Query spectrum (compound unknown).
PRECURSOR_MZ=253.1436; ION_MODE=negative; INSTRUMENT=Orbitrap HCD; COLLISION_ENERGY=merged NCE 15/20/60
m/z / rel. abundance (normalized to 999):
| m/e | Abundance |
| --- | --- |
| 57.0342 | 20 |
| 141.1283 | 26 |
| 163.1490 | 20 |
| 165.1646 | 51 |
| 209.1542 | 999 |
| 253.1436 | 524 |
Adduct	[M-H]-
Formula	C14H22O4
Smiles	C=C1C(=O)OC(CCCCCCCC)C1C(=O)O
